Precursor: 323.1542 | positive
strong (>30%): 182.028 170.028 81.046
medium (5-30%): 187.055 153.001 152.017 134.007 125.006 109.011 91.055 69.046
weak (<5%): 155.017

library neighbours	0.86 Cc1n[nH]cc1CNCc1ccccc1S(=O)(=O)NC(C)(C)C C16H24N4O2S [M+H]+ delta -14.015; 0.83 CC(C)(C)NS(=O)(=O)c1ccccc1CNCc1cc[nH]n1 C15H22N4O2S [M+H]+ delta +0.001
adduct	[M+H]+
formula	C15H22N4O2S
fragments	182.028 C8H8NO2S+; 170.028 C7H8NO2S+; 153.001 C7H5O2S+; 152.017 C7H6NOS+; 134.007 C7H4NS+; 125.006 C6H5OS+; 109.011 C6H5S+; 81.046 C4H5N2+
groups	secondary amine; sulfonamide; benzene ring; imidazole
smiles	CC(C)(C)NS(=O)(=O)c1ccccc1CNCc1ncc[nH]1
name	N-tert-butyl-2-({[(1H-imidazol-2-yl)methyl]amino}methyl)benzene-1-sulfonamide
instrument	Bruker timsTOF Pro 2
collision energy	40 eV
ccs	173.7
